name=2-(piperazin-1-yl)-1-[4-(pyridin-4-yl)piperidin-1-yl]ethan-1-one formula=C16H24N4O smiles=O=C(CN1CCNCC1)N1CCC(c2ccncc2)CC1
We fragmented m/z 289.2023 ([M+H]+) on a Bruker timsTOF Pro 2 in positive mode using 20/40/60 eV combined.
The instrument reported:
Major, 30-100%: m/z 99.0922,289.2033
Moderate, 5-30%: m/z 70.0655,84.0686
Minor, 0-5%: m/z 163.1228
Ion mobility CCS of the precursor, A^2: 176.9
